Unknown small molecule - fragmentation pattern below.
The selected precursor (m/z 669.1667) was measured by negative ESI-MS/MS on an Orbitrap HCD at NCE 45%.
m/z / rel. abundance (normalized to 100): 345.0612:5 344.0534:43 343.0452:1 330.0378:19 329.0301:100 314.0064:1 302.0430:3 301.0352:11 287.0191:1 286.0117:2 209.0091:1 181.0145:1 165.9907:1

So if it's [M-H]-, the molecule itself is 669.1667 + 1.0073 = 670.1740 Da.
With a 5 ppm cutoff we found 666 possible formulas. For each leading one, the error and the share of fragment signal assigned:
C25H29F6N6O7P 0.0 ppm, 100%
C34H27F5N2O7 +0.2 ppm, 100%
C29H34O18 -0.8 ppm, 100%
Tied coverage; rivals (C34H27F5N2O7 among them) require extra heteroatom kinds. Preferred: C29H34O18, -0.8 ppm, RDBE 13.
Top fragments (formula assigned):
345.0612 C17H13O8-, loss of C12H20O10
344.0534 C17H12O8-, loss of C12H21O10
330.0378 C16H10O8-, loss of C13H23O10
329.0301 C16H9O8-, loss of C13H24O10
302.0430 C15H10O7-, loss of C14H23O11
301.0352 C15H9O7-, loss of C14H24O11
Parts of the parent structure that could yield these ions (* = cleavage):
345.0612 *Oc1c(-c2ccc(O)c(OC)c2)oc2c(OC)c(O)cc(O)c2c1=O
344.0534 *Oc1c(-c2ccc(O)c(OC)c2)oc2c(OC)c(O)cc(O)c2c1=O
Verdict: Limocitrin 3-O-sophoroside, formula C29H34O18, SMILES COc1cc(-c2oc3c(OC)c(O)cc(O)c3c(=O)c2OC2OC(CO)C(O)C(O)C2OC2OC(CO)C(O)C(O)C2O)ccc1O.
Chemotaxonomic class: Flavonoids
